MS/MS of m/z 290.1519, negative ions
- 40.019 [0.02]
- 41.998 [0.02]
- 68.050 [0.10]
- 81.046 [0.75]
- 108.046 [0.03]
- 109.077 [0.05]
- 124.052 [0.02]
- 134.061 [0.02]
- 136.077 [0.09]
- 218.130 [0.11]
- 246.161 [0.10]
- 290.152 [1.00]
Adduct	[M-H]-
Formula	C15H21N3O3
Fragments	246.161 C14H20N3O-, 218.130 C12H16N3O-, 81.046 C4H5N2-
Smiles	CCn1nc(C)cc1C(=O)N1CCC2(CC1)CC2C(=O)O
Instrument	Orbitrap ID-X, MSn scans merged into one pseudo-MS2
Collision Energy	stepped or merged NCE 20/30/40/60
